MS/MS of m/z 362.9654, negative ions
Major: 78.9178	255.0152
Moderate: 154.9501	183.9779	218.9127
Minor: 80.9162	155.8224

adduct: [M-H]-
formula: C11H13BrN2O5S
smiles: CNC(=O)CN(C)S(=O)(=O)c1ccc(C(=O)O)c(Br)c1
instrument: Bruker timsTOF Pro 2
collision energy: 20/40/60 eV combined
ccs: 183.5
